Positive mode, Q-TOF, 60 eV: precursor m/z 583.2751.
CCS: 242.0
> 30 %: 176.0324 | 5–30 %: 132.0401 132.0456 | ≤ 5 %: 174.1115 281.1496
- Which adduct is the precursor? [2M+Na]+
- Deduce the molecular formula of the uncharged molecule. C14H20N2O4
- IHD? 6
- Which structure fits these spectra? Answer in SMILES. COc1ccnc(C(=O)N(C)C(CC(C)C)C(=O)O)c1
